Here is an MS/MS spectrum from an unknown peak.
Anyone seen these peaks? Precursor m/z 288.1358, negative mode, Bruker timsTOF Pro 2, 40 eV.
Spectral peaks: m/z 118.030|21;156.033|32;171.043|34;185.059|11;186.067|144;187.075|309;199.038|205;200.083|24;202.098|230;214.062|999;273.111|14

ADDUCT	[M-H]-
FORMULA	C15H19N3O3
SMILES	CCOCC(=O)Nc1cc(-c2cccc(OC)c2)nn1C
